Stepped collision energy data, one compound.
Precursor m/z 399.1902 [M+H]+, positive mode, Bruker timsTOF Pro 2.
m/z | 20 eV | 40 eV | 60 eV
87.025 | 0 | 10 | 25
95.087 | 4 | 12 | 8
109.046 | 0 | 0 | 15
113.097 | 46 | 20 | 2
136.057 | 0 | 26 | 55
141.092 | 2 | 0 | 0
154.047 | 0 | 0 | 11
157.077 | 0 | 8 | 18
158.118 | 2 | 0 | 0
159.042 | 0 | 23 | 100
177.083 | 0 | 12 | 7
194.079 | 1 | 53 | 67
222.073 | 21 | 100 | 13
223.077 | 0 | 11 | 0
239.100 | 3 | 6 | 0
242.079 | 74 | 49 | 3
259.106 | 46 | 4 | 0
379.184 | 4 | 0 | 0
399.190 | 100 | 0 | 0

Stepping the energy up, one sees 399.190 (C20H26F3N2O3+) lose its lead to 159.042 (C8H6F3+).
1. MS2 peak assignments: 259.106 C12H14F3N2O+, 242.079 C12H11F3NO+, 159.042 C8H6F3+, 113.097 C7H13O+, 95.087 C7H11+
2. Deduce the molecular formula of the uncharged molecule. C20H25F3N2O3
3. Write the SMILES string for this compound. CCC1(C(=O)NC2CC(=O)N(Cc3ccccc3C(F)(F)F)C2)CCOCC1
